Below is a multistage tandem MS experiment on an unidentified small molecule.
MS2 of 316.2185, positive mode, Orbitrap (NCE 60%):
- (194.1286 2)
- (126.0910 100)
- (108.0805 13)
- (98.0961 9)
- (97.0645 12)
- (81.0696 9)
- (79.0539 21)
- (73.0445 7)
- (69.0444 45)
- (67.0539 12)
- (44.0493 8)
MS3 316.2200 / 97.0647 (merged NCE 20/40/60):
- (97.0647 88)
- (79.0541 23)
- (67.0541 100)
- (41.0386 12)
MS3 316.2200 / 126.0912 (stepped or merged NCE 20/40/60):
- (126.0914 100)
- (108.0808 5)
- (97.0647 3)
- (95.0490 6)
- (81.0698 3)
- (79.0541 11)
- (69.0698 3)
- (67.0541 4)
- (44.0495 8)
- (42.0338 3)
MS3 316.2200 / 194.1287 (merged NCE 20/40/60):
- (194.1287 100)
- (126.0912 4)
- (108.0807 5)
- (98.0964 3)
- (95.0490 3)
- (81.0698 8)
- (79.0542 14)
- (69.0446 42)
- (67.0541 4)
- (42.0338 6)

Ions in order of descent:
C16H28F2N3O+, minus C10H19F2N3 gives C6H9O+
C16H28F2N3O+, minus C9H16F2N2 gives C7H12NO+
C16H28F2N3O+, minus C6H12F2 gives C10H16N3O+
1. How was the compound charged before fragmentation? [M+H]+
2. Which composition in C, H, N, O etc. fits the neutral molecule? C16H27F2N3O
3. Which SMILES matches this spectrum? CCC(F)(F)C(C)(C)CNC1CC(Cn2ccnc2)CC1O
